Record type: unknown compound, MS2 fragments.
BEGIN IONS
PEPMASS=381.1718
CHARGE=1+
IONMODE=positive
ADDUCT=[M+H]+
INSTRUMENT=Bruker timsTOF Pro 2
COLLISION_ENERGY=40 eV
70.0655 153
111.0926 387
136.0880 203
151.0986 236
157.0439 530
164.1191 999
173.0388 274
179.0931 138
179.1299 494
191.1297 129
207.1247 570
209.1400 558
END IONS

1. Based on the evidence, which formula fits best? C16H24N6O3S
2. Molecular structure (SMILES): C1CCC(NS(=O)(=O)c2c[nH]c(C(C)C)n2)C(=O)N1c1ccnn1CC
